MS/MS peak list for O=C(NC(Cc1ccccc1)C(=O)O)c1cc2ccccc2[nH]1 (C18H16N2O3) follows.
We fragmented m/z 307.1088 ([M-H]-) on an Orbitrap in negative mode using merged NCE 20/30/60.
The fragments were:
strong (>30%): 116.0496 159.0550 263.1169
medium (5-30%): 41.9979 307.1068
weak (<5%): 171.0551
